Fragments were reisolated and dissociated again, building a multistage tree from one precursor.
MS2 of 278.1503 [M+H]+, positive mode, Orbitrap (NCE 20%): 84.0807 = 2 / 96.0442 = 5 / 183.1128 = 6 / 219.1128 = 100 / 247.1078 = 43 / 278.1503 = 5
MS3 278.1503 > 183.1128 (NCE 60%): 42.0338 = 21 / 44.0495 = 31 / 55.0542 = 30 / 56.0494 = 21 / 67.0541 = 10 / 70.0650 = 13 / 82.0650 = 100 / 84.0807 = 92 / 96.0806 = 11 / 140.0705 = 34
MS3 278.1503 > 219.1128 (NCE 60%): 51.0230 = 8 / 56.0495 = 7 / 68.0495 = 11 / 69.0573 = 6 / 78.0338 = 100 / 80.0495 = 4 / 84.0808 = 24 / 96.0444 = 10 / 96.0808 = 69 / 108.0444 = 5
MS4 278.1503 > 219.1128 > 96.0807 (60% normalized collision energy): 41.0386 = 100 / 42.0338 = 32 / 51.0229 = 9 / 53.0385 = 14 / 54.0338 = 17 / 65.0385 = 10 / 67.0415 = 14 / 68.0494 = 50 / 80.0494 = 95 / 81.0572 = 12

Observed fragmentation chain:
C14H20N3O3+ -(C5H5NO)-> C9H15N2O2+
C14H20N3O3+ -(C2H5NO)-> C12H15N2O2+ -(C6H5NO2)-> C6H10N+
formula: C14H19N3O3
smiles: C(Oc1cccnc1)C(=O)N1CCCCC1C(=O)NC
